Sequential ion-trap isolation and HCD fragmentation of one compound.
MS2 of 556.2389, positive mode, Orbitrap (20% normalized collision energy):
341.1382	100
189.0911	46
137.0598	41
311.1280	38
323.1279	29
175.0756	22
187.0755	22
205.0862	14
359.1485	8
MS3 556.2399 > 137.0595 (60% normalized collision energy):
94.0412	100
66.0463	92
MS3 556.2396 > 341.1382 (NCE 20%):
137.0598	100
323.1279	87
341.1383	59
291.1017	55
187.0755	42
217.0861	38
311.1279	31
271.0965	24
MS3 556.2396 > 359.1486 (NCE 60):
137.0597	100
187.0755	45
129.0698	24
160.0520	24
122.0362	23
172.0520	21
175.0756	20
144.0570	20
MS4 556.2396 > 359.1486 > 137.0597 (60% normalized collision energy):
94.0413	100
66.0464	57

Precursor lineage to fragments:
C26H38NO12+ -(C18H29NO10)-> C8H9O2+
C26H38NO12+ -(C6H17NO7)-> C20H21O5+
C26H38NO12+ -(C6H15NO6)-> C20H23O6+ -(C12H14O4)-> C8H9O2+
ADDUCT: [M+NH4]+
FORMULA: C26H34O12
CLASS: Lignans, neolignans and related compounds > Lignan glycosides
NP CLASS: Shikimates and Phenylpropanoids > Lignans > Furanoid lignans
NAME: challenge-125
SMILES: COc1cc(C(O)C2COC(c3ccc(OC4OC(CO)C(O)C(O)C4O)c(OC)c3)C2CO)ccc1O
